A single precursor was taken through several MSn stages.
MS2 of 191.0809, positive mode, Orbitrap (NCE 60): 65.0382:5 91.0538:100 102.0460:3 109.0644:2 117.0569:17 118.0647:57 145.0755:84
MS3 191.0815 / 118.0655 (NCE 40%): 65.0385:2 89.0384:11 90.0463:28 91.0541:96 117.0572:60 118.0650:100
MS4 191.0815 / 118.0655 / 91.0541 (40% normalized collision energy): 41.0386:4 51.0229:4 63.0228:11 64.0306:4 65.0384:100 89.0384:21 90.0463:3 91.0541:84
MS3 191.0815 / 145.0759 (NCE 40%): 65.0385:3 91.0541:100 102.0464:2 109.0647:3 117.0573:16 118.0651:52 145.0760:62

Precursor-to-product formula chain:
C10H11N2O2+, minus CH2O2 gives C9H9N2+
Ionization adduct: [M+H]+
What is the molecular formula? C10H10N2O2
Proposed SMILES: Cn1nc(CC(=O)O)c2ccccc21
